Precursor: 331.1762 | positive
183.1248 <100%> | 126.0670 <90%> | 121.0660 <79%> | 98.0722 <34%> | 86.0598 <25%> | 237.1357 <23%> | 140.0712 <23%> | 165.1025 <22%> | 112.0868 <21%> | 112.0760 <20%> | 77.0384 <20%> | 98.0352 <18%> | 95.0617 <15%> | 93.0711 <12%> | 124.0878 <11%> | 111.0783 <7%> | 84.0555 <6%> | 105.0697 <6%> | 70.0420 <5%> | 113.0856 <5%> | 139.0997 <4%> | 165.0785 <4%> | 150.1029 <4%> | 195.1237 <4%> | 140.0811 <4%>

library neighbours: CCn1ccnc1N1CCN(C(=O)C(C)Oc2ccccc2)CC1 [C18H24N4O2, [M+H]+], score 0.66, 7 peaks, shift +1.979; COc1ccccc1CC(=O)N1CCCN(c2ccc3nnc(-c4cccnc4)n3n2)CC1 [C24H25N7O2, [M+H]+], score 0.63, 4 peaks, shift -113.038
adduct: [M+H]+
candidate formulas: C17H22N4O3 (-0.8 ppm), C12H23ClN8O (+1.8 ppm), C12H28ClFN4OS (+9.9 ppm); 40 CHNOPSFCl formulas within 10 ppm
formula: C17H22N4O3
smiles: CCn1cnnc1C1CN(C(=O)C(C)Oc2ccccc2)CCO1
instrument: Bruker timsTOF Pro 2
collision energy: 40 eV
ccs: 166.9
